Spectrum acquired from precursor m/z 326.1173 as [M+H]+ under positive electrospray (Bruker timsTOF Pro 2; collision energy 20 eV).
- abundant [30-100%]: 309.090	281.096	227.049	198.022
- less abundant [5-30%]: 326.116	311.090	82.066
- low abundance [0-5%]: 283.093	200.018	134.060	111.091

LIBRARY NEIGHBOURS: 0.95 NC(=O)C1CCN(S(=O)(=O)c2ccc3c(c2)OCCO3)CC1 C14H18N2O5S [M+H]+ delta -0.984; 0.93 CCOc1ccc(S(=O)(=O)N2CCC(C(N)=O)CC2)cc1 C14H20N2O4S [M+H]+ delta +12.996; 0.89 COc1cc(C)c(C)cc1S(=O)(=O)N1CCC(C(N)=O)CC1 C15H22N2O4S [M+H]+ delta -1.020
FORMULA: C14H19N3O4S
FRAGMENTS: 311.090 C13H17N3O4S+; 309.090 C14H17N2O4S+; 281.096 C13H17N2O3S+; 227.049 C9H11N2O3S+; 198.022 C8H8NO3S+
SMILES: CC(=O)Nc1ccc(S(=O)(=O)N2CCC(C(N)=O)CC2)cc1
NAME: 1-(4-acetamidobenzenesulfonyl)piperidine-4-carboxamide
